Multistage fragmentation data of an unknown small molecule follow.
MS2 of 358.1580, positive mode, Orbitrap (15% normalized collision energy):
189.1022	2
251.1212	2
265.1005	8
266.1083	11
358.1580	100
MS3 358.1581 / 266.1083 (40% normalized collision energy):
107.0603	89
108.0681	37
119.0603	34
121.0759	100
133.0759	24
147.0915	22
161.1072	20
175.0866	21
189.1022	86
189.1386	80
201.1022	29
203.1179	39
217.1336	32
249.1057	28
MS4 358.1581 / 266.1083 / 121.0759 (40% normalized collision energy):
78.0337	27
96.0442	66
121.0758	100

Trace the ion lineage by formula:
C19H24N3O2S+, minus C6H6N gives C13H18N2O2S+, minus C6H9O2S gives C7H9N2+
1. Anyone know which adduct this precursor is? [M+H]+
2. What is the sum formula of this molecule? C19H23N3O2S
3. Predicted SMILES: c1cccc(N=S2(=O)CCC3(CC2)CN(c2ccccn2)CCO3)c1
